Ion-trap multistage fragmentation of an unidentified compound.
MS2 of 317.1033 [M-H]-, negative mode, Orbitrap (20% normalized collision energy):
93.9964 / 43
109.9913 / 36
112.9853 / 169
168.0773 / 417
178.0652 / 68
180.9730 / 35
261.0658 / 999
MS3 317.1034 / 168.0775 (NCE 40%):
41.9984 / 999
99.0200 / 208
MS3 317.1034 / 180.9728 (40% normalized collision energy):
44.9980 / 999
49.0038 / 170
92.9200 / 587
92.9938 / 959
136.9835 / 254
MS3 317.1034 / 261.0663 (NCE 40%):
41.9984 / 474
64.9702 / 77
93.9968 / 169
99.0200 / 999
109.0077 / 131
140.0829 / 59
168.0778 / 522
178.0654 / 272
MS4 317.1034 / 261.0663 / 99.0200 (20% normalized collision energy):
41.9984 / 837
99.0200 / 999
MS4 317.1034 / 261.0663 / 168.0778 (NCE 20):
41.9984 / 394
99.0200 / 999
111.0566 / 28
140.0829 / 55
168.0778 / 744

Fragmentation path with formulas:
C10H17N6O4S-, minus C3H7N3O2S gives C7H10N3O2-
C10H17N6O4S-, minus C2H4N2 gives C8H13N4O4S-, minus CH3NO2S gives C7H10N3O2-
{"formula": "C10H18N6O4S", "smiles": "CNS(=O)(=O)N1CCN(C(=O)Cn2ncn(C)c2=O)CC1"}
